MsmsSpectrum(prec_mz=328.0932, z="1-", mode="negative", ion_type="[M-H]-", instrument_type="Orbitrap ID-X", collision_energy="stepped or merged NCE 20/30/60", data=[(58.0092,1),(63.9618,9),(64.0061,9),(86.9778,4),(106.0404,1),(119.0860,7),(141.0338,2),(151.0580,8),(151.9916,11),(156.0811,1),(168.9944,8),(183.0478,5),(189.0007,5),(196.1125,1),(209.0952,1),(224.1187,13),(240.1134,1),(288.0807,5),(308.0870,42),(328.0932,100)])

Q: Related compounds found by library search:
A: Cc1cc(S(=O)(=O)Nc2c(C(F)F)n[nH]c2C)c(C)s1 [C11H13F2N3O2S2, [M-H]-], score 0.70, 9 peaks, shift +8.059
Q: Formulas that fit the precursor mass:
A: C14H17F2N3O2S (-1.5 ppm), C10H20ClN3O7 (+4.6 ppm), C11H18F3N3O3S (-4.9 ppm); 26 CHNOPSFCl formulas within 5 ppm
Q: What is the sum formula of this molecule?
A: C14H17F2N3O2S
Q: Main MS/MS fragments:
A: 308.0870 C14H15FN3O2S-; 288.0807 C14H14N3O2S-; 183.0478 C9H11O2S-; 119.0860 C9H11-; 63.9618 O2S-
Q: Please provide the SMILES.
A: Cc1cc(C)c(S(=O)(=O)Nc2c(C(F)F)n[nH]c2C)c(C)c1
